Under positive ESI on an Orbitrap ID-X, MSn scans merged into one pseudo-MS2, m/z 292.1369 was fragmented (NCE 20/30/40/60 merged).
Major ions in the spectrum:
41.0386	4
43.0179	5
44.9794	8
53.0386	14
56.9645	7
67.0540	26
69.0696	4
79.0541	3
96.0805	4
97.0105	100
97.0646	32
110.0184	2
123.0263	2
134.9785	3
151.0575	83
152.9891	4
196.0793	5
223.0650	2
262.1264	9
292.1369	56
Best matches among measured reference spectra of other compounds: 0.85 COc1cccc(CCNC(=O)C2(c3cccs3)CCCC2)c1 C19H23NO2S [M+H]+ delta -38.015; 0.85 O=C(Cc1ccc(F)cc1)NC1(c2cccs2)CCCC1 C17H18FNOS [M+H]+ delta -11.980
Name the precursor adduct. [M+H-H2O]+
What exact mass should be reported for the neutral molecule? 309.1399
Formula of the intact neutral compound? C16H23NO3S
Any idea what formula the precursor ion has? C16H22NO2S+
Annotated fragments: 262.1264 C15H20NOS+; 196.0793 C10H14NOS+; 151.0575 C9H11S+; 97.0646 C6H9O+; 97.0105 C5H5S+; 67.0540 C5H7+; 53.0386 C4H5+; 43.0179 C2H3O+
Neutral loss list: CH2O (formaldehyde) to 262.1264
Structure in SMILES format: O=C(NCC1(O)CCOCC1)C1(c2cccs2)CCCC1
